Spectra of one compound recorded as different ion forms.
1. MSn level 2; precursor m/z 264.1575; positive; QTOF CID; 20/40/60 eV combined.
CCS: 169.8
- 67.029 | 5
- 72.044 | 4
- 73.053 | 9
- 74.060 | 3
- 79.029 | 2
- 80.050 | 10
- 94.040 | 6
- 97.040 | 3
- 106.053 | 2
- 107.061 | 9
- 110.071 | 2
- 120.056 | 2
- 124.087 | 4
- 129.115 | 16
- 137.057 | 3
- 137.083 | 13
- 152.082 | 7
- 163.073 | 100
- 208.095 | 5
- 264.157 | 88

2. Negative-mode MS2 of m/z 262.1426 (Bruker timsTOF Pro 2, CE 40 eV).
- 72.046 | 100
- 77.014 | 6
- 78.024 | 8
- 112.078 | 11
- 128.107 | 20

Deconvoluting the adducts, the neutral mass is 263.1502 from 264.1575 as [M+H]+; 263.1499 from 262.1426 as [M-H]-.
What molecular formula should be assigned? C11H17N7O
Label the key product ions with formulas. from the [M+H]+ precursor, 208.095 C7H10N7O+, 163.073 C6H7N6+, 107.061 C6H7N2+, 80.050 C5H6N+, 67.029 C3H3N2+
Give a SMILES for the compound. CC(Nc1ccc2nnnn2n1)C(=O)NC(C)(C)C
